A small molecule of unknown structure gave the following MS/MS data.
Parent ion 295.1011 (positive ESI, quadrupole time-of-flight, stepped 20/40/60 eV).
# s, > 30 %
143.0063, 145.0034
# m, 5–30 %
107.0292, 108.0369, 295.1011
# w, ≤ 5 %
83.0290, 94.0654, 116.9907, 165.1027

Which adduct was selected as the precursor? [M+H]+
Calc. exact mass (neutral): 294.0935
Major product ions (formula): 143.0063 C7H5ClF+, 108.0369 C7H5F+, 107.0292 C7H4F+
What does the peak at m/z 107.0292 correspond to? C7H4F+
What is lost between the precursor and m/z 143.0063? C8H12N2O
Determine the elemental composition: C15H16ClFN2O
Best-matching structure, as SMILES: CN(Cc1c(F)cccc1Cl)C(=O)C1(C#N)CCCC1
